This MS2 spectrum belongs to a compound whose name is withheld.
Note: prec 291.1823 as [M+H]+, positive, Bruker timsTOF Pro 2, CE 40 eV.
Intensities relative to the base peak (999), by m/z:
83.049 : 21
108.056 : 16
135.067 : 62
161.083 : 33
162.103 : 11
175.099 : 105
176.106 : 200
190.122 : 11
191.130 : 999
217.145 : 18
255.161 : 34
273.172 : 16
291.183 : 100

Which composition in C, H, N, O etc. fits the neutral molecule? C15H22N4O2
Please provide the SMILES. CC(C)(C)c1cc2c(NC3CC(O)C(O)C3)nccn2n1
Best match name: (1R,2S)-4-({2-tert-butylpyrazolo[1,5-a]pyrazin-4-yl}amino)cyclopentane-1,2-diol
